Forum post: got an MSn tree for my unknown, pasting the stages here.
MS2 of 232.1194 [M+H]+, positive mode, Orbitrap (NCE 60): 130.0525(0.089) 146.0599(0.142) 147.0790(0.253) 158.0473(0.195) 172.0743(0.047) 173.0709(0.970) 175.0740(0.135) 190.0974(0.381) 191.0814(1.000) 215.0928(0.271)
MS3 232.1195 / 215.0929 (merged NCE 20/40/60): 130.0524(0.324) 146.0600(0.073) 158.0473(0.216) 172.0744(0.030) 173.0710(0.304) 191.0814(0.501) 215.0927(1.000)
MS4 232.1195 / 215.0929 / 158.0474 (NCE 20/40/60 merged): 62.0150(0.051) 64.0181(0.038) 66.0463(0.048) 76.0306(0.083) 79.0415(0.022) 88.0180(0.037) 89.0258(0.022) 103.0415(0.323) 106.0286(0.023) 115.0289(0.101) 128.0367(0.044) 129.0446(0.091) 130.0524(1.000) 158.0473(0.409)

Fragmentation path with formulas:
C11H14N5O+, minus H3N gives C11H11N4O+, minus C2H5N2 gives C9H6N2O+
{"formula": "C11H13N5O", "smiles": "COc1ccc2c(C)nc(N=C(N)N)nc2c1", "name": "MPO-IN-28"}
